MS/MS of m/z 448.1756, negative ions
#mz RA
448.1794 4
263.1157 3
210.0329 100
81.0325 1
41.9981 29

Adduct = [M-H]-
Candidate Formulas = C21H28ClN5O4 (-0.2 ppm), C22H31F4NS2 (-1.2 ppm), C18H37ClFNO4S2 (-1.7 ppm), C18H28F5NO6 (-1.8 ppm), C17H35ClF2N3O2PS (-3.4 ppm); 87 CHNOPSFCl formulas within 5 ppm
Formula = C21H28ClN5O4
Fragments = 263.1157 C12H15N4O3-, 210.0329 C10H9ClNO2-, 41.9981 CNO-
Smiles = CC1CN(C(=O)Cn2cc(NC(=O)NCC(C)(O)c3cccc(Cl)c3)cn2)CC(C)O1
Instrument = Orbitrap ID-X
Collision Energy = merged NCE 20/30/60
